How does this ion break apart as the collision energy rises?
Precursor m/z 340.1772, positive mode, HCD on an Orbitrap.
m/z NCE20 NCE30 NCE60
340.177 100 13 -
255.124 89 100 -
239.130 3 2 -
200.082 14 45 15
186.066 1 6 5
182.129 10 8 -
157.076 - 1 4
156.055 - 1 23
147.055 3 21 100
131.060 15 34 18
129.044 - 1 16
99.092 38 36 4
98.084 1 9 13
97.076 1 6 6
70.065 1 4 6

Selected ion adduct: [M+H]+
Give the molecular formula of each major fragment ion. 255.124 C14H15N4O+, 200.082 C11H10N3O+, 182.129 C9H16N3O+, 156.055 C9H6N3+, 131.060 C8H7N2+, 129.044 C8H5N2+, 99.092 C5H11N2+, 98.084 C5H10N2+
State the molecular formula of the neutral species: C18H21N5O2
Give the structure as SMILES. C=CCNC(=O)CN1CCN(C(=O)c2nccc3cccnc23)CC1
